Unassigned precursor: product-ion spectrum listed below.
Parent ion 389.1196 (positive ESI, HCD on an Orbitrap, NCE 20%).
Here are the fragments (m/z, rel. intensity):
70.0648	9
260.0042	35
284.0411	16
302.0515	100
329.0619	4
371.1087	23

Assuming [M+H]+, what neutral mass results? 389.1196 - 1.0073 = 388.1123 Da.
Elemental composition C16H24N2O5S2 (-0.9 ppm, RDBE 6), picked from 79 formulas within 5 ppm.
Fragment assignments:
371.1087 C16H23N2O4S2+, loss of water (H2O)
329.0619 C13H17N2O4S2+, loss of C3H8O
302.0515 C12H16NO4S2+, loss of morpholine (C4H9NO)
284.0411 C12H14NO3S2+, loss of C4H11NO2
260.0042 C9H10NO4S2+, loss of C7H15NO
70.0648 C4H8N+, loss of C12H17NO5S2; pyrrolinium (proline/pyrrolidine immonium)
These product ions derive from O1CCN(S(=O)(=O)c2ccsc2C(=O)N2CCCC2CC(C)O)CC1, molecular formula C16H24N2O5S2.
